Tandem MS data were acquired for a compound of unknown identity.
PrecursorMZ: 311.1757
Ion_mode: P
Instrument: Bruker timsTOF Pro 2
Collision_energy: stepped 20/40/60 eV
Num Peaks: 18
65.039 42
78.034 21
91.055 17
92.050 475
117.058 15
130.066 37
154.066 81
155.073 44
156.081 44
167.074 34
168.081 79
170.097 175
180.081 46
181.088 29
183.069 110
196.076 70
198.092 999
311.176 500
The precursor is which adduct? [M+H]+
Candidate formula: C19H22N2O2
Structure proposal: OCC1C2CN(Cc3ccccc3OCc3ccccn3)CC12
